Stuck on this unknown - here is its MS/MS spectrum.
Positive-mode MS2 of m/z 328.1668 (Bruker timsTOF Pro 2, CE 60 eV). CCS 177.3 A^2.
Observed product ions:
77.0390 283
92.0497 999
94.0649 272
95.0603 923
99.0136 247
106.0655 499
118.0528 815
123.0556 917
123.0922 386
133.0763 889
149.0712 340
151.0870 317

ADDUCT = [M+H]+
PRECURSOR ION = C18H22N3O3+
DIAGNOSTIC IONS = 77.0390 = phenyl
FORMULA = C18H21N3O3
SMILES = COc1ccc2c(c1)CCN2C(=O)c1cn(C)nc1C1CCOC1
